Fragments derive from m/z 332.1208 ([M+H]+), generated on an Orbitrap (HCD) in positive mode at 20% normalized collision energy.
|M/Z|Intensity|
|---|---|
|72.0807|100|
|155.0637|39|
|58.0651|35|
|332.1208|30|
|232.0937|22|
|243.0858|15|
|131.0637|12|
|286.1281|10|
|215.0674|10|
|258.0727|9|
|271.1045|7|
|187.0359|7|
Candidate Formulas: C12H21N5O2S2 (-0.4 ppm), C8H17F3N7O2P (+0.5 ppm), C12H16ClF2N7 (+3.5 ppm); 31 CHNOPSFCl formulas within 5 ppm
Formula: C12H21N5O2S2
Precursor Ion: C12H22N5O2S2+
Fragments: 232.0937 C9H18N3S2+; 155.0637 C7H11N2S+; 58.0651 C3H8N+
Class: Organoheterocyclic compounds > Azoles > Thiazoles
Smiles: [N+](=O)([O-])C=C(NC)NCCSCc1csc(CN(C)C)n1
Name: Axid Ar
